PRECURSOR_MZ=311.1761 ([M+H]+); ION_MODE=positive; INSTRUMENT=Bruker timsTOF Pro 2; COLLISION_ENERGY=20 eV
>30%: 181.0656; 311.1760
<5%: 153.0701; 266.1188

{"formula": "C19H22N2O2", "fragments": "181.0656 C13H9O+", "smiles": "CN(C)C1CN(C(=O)c2ccccc2-c2ccccc2)CC1O"}
